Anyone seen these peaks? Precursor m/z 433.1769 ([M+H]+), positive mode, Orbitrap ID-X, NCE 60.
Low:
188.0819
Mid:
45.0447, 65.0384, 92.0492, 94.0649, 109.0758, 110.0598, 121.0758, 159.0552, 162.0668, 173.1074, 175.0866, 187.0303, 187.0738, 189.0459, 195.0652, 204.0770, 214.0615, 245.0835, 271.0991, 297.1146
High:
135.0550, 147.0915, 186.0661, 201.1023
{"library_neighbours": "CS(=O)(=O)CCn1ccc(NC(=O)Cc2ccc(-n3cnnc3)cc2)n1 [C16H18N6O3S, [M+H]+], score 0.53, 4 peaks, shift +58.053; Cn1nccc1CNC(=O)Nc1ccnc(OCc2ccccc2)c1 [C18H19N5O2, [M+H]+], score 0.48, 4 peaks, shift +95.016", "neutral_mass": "432.1710", "formula": "C23H21FN6O2", "fragments": "245.0835 C12H10FN4O+, 201.1023 C12H13N2O+, 186.0661 C10H8N3O+, 173.1074 C11H13N2+, 147.0915 C9H11N2+, 135.0550 C7H7N2O+, 121.0758 C7H9N2+, 110.0598 C6H8NO+", "rdbe": "16", "smiles": "Cc1cccc(NC(=O)C2CCCN(c3ncnc4onc(-c5ccc(F)cc5)c34)C2)n1"}
